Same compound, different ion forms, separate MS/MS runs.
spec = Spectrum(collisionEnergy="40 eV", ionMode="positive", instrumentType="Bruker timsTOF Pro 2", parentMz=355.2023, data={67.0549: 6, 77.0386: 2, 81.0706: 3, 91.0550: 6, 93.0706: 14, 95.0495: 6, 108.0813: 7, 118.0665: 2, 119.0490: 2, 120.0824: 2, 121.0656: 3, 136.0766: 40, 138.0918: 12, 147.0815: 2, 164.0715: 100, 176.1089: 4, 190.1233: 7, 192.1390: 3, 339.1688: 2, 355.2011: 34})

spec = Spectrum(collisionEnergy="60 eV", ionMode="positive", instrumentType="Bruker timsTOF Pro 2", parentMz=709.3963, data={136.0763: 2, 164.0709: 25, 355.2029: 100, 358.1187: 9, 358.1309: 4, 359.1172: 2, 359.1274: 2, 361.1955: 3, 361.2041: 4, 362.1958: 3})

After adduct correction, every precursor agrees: 354.1950 from 355.2023 as [M+H]+, 354.1945 from 709.3963 as [2M+H]+.
What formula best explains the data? C21H26N2O3
Exercise: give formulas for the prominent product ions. from the [2M+H]+ precursor, 355.2029 C21H27N2O3+; 164.0709 C9H10NO2+
Inferred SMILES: COc1cccc(C2CCN(C(=O)c3cc(O)nc(C(C)C)c3)CC2)c1
